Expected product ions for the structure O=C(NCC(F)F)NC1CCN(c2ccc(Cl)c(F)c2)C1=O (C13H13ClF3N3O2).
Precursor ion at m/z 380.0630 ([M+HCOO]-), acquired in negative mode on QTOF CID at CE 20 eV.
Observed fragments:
strong (30-100%): 334.057,314.051
medium (5-30%): 253.019
